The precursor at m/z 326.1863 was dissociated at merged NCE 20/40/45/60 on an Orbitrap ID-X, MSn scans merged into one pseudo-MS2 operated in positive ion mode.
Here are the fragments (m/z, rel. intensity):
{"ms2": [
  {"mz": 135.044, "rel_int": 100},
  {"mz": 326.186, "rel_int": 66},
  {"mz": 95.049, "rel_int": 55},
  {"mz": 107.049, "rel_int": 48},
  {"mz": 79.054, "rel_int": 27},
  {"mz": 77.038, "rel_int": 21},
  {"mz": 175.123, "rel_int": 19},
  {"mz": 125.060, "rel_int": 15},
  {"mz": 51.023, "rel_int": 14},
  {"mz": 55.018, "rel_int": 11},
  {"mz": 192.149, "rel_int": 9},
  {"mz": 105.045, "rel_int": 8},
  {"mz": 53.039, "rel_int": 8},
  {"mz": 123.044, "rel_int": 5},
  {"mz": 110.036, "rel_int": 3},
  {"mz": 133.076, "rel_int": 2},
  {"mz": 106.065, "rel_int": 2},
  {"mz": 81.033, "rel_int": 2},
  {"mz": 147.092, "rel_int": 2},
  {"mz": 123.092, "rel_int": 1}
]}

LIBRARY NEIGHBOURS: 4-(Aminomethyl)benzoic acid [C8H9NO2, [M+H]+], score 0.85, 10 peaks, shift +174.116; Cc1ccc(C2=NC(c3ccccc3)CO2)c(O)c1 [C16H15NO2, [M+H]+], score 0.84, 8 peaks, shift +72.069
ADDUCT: [M+H]+
CANDIDATE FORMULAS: C19H23N3O2 (0.0 ppm), C9H21F2N9O2 (+1.2 ppm), C16H27ClF3N (+1.9 ppm); 13 CHNOPSFCl formulas within 5 ppm
FORMULA: C19H23N3O2
PRECURSOR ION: C19H24N3O2+
SMILES: Cc1ccc(O)cc1C(=O)N1CCCC2c3ncn(C)c3CCC21
